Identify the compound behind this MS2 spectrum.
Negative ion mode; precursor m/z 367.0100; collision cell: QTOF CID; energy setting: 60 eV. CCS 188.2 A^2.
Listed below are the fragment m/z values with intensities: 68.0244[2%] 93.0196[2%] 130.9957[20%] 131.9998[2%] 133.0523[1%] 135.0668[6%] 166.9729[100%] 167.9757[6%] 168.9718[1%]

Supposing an [M-H]- ion, M works out to 367.0100 + 1.0073 = 368.0173 Da.
The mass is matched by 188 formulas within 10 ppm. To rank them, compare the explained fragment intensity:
C9H10F2N6O4S2 -0.1 ppm, 100%
C10H10ClFN4O8 +0.4 ppm, 100%
C14H13ClN4O2S2 +1.2 ppm, 100%
Fragment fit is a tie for C14H13ClN4O2S2 and C9H10F2N6O4S2. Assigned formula C14H13ClN4O2S2 (+1.2 ppm, RDBE 10).
Key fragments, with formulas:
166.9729 C8H4ClS-, loss of C6H8N4O2S
135.0668 C6H7N4-, loss of C8H5ClO2S2
Formula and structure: C14H13ClN4O2S2; n12ncnc1C(NS(=O)(=O)c1csc3ccc(Cl)cc13)CCC2
